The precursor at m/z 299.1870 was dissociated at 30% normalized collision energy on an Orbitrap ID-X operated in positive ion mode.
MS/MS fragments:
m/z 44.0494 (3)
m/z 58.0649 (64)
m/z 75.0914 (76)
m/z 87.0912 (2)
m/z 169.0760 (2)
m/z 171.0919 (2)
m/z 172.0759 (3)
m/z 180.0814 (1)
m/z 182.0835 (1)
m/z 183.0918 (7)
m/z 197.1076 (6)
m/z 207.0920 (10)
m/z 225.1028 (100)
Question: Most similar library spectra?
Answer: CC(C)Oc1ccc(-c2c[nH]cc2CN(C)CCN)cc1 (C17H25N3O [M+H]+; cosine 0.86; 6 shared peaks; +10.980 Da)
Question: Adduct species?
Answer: [M+H]+
Question: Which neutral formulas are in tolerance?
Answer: C17H22N4O (+1.2 ppm), C13H27FO6 (+1.9 ppm), C16H27ClN2O (-4.9 ppm); 8 CHNOPSFCl formulas within 5 ppm
Question: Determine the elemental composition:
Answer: C17H22N4O
Question: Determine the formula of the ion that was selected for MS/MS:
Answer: C17H23N4O+
Question: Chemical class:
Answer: Pyrroles / Substituted pyrroles
Question: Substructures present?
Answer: amide, primary amine, tertiary amine, benzene ring
Question: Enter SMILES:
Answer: C=CC(=O)Nc1cccc(-c2c[nH]cc2CN(C)CCN)c1
